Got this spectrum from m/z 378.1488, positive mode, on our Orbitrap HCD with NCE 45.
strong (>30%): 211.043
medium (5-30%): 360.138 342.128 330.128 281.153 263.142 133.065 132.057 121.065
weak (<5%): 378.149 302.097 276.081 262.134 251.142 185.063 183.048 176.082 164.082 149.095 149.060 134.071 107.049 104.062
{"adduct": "[M+H]+", "formula": "C18H23N3O4S", "groups": "amide, benzene ring, pyrazole", "smiles": "CCc1ccc(S(C)(=O)=O)cc1C(=O)Nc1cc(C2CCOCC2)[nH]n1"}
